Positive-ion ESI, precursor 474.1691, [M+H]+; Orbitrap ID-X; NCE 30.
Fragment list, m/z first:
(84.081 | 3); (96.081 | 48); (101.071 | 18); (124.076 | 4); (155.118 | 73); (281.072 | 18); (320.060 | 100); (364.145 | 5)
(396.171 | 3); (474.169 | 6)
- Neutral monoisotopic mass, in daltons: 473.1630
- Assign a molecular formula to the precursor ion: C23H26ClFN5O3+
- Annotate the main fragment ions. 320.060 C15H12ClFN3O2+, 155.118 C8H15N2O+, 96.081 C6H10N+
- Calculated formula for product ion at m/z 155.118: C8H15N2O+
- Neutral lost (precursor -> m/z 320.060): C8H14N2O
- What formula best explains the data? C23H25ClFN5O3
- Double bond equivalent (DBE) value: 13
- Into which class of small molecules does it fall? Carboxylic acids and derivatives / Amino acids, peptides, and analogues
- Structural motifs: amide; methoxy; tertiary amine; aniline nitrogen; benzene ring; piperidine; pyrimidine
- Name: Sapitinib
- What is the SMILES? CNC(=O)CN1CCC(Oc2cc3c(Nc4cccc(Cl)c4F)ncnc3cc2OC)CC1
